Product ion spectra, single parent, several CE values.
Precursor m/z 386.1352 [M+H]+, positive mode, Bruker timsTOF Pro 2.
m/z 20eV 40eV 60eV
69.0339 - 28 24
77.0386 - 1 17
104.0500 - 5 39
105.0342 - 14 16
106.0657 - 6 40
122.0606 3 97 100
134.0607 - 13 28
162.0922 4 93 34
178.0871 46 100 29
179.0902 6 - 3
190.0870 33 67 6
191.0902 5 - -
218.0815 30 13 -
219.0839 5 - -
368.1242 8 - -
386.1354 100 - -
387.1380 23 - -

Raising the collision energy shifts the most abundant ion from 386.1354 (C19H20N3O6+) to 122.0606 (C7H8NO+).
{"fragments": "218.0815 C12H12NO3+, 190.0870 C11H12NO2+, 178.0871 C10H12NO2+, 162.0922 C10H12NO+, 134.0607 C8H8NO+, 122.0606 C7H8NO+, 106.0657 C7H8N+, 105.0342 C7H5O+", "formula": "C19H19N3O6", "smiles": "COc1ccc([N+](=O)[O-])cc1NC(=O)COc1cccc(N2CCCC2=O)c1", "name": "N-(2-methoxy-5-nitrophenyl)-2-[3-(2-oxopyrrolidin-1-yl)phenoxy]acetamide"}
